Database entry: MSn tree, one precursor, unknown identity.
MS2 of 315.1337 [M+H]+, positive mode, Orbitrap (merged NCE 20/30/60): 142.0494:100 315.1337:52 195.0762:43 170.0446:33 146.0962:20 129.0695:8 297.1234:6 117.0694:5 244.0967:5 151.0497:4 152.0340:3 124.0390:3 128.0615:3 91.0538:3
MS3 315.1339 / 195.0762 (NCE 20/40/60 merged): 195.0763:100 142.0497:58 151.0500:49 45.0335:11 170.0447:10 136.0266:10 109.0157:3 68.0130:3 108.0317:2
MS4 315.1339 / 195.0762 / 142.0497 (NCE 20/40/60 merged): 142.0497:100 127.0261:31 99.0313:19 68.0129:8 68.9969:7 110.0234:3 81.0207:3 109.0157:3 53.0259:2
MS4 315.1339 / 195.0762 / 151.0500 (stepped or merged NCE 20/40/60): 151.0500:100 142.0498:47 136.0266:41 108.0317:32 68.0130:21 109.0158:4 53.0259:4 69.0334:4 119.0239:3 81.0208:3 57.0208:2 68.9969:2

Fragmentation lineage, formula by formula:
C17H19N2O4+, minus C8H8O gives C9H11N2O3+, minus C3H3N gives C6H8NO3+
C17H19N2O4+, minus C8H8O gives C9H11N2O3+, minus C2H4O gives C7H7N2O2+
Which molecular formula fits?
C17H18N2O4
Predicted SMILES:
COc1c[nH]c(C(=O)N2CCOC(c3ccccc3)C2)cc1=O
